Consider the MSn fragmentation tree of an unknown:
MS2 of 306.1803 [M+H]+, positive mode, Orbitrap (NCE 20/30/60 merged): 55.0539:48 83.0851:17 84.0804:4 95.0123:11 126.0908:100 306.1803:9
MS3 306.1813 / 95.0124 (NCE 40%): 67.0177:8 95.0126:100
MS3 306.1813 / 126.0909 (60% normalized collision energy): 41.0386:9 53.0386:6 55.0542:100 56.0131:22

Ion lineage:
C16H24N3O3+, minus C11H21N3O gives C5H3O2+
C16H24N3O3+, minus C9H12N2O2 gives C7H12NO+
Formula: C16H23N3O3
Report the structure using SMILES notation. CC1CCN(C(=O)N2CCN(C(=O)c3ccco3)CC2)CC1
